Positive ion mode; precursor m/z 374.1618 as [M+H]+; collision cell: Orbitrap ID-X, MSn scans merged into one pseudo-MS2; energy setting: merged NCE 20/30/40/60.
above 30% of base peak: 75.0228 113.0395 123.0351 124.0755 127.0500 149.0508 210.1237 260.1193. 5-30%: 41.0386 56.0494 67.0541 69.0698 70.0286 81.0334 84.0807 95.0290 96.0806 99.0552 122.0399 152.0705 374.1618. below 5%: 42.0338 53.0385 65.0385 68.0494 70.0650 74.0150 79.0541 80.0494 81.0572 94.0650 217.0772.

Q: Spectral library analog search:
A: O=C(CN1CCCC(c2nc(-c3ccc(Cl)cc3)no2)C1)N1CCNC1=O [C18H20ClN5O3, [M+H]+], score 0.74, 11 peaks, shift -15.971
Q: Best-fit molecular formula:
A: C18H20FN5O3
Q: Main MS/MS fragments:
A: 260.1193 C14H15FN3O+, 210.1237 C10H16N3O2+, 149.0508 C8H6FN2+, 124.0755 C7H10NO+, 75.0228 C6H3+
Q: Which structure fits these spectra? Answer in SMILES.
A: O=C(CN1CCCC(c2nc(-c3ccc(F)cc3)no2)C1)N1CCNC1=O
